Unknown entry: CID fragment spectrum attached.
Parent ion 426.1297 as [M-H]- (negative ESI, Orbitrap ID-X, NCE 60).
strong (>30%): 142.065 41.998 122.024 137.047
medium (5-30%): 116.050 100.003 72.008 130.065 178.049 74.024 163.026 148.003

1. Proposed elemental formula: C21H21N3O7
2. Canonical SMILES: COc1cc(NC(=O)NC(Cc2c[nH]c3ccccc23)C(=O)O)c(C(=O)O)cc1OC
